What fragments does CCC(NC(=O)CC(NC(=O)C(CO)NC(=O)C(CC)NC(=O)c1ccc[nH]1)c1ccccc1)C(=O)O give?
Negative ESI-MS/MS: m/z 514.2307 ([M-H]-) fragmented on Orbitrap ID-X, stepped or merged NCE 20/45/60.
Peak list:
ProductMz	intensity	Ion
66.035	30	C4H4N-
102.056	74	C4H8NO2-
109.041	31	C5H5N2O-
131.050	35	C9H7O-
148.028	32	C7H4N2O2-
158.094	48	C6H12N3O2-
177.067	100	C9H9N2O2-
184.072	54	C7H10N3O3-
188.108	87	C12H14NO-
232.097	78	C13H14NO3-
251.114	52
514.228	97	C25H32N5O7-
